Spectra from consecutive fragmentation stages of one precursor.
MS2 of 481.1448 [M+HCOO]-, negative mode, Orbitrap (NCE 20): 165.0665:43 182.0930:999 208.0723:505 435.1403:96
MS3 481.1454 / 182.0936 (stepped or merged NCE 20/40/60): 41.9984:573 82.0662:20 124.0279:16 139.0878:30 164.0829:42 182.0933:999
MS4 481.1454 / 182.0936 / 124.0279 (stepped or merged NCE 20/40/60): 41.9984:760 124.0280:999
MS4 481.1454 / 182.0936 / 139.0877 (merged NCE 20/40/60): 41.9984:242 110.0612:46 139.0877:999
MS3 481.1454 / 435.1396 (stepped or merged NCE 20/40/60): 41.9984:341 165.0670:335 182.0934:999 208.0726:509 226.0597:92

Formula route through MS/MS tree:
C20H20F3N6O5-, minus C12H8F3N3O3 gives C8H12N3O2-, minus C3H8N gives C5H4N2O2-
C20H20F3N6O5-, minus C12H8F3N3O3 gives C8H12N3O2-, minus CHNO gives C7H11N2O-
C20H20F3N6O5-, minus CH2O2 gives C19H18F3N6O3-
1. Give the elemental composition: C19H19F3N6O3
2. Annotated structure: O=C(NCC1CCCC12NC(=O)NC2=O)Nc1ccn(-c2cccc(C(F)(F)F)c2)n1
